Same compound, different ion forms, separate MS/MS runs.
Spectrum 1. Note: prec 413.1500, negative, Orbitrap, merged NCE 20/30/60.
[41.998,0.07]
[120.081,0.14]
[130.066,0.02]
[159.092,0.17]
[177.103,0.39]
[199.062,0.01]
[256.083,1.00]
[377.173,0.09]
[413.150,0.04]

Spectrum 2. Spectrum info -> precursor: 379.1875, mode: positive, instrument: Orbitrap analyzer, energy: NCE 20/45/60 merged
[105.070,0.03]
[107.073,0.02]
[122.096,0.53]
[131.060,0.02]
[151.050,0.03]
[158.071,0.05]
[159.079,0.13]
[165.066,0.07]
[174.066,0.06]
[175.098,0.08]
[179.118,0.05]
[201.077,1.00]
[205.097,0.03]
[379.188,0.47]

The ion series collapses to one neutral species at 378.1806 from 413.1500 as [M+Cl]-; 378.1802 from 379.1875 as [M+H]+.
FORMULA: C20H22N6O2
FRAGMENTS: from the [M+Cl]- precursor, 377.173 C20H21N6O2-; 256.083 C12H10N5O2-; 177.103 C10H13N2O-; 159.092 C10H11N2-; 120.081 C8H10N-
SMILES: Cc1cccc(C)c1NC(=O)CNC(=O)NCc1ccnc(-n2ccnc2)c1
